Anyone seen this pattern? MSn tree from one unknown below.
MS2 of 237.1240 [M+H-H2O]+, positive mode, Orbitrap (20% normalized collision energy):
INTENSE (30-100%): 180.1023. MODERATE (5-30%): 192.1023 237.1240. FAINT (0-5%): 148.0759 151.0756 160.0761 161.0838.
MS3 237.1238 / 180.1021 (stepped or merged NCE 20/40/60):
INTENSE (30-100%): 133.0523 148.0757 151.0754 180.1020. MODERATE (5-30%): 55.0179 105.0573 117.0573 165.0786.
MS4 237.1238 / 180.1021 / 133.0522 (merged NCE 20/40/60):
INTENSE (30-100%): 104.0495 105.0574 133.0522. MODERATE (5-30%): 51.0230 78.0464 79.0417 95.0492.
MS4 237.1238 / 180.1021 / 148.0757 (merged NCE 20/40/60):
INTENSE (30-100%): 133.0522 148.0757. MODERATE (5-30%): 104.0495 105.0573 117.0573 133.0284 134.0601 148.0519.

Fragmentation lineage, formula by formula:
C12H17N2O3+, minus C2H3NO gives C10H14NO2+, minus C2H7O gives C8H7NO+
C12H17N2O3+, minus C2H3NO gives C10H14NO2+, minus CH4O gives C9H10NO+
{"formula": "C12H18N2O4", "class": "Benzenoids > Benzene and substituted derivatives > Methoxybenzenes", "smiles": "COc1ccc(OC)c(C(O)CNC(=O)CN)c1", "name": "midodrine"}
